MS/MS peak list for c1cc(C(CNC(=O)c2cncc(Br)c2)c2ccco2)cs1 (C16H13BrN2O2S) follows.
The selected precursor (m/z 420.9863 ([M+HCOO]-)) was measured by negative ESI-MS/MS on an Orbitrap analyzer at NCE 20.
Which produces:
44.998 | 7 / 163.022 | 4 / 198.950 | 40
374.980 | 100
